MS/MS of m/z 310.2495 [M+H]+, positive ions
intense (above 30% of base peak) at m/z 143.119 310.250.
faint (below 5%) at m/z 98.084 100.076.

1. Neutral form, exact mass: 309.2416
2. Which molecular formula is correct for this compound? C17H31N3O2
3. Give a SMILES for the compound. C(C(=O)N(CCC)C1=CCCCC1)N1CCN(CCO)CC1
4. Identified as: N-(cyclohex-1-en-1-yl)-2-[4-(2-hydroxyethyl)piperazin-1-yl]-N-propylacetamide
5. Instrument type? Bruker timsTOF Pro 2
6. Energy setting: 20 eV
7. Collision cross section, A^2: 181.4
